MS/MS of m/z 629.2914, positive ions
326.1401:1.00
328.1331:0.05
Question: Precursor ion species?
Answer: [2M+Na]+
Question: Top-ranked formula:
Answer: C14H25NO4S
Question: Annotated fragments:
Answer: 326.1401 C14H25NNaO4S+
Question: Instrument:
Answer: Bruker timsTOF Pro 2
Question: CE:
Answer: 40 eV
Question: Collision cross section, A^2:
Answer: 246.8
